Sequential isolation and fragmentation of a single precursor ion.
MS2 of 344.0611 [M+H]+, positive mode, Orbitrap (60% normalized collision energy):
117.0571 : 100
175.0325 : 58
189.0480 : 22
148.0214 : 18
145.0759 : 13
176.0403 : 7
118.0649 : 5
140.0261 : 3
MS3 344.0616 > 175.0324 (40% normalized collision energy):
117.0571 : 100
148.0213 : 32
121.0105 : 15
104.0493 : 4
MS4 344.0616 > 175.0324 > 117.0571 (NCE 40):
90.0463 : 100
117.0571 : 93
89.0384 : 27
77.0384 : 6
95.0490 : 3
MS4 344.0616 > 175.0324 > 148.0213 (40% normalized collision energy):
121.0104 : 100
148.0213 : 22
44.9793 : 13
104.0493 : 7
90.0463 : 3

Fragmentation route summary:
C17H15ClN3OS+ -(C8H8ClNO)-> C9H7N2S+ -(CNS)-> C8H7N+
C17H15ClN3OS+ -(C8H8ClNO)-> C9H7N2S+ -(CHN)-> C8H6NS+
{"formula": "C17H14ClN3OS", "smiles": "O=C(CSc1ncc(-c2ccccc2)[nH]1)Nc1cccc(Cl)c1"}
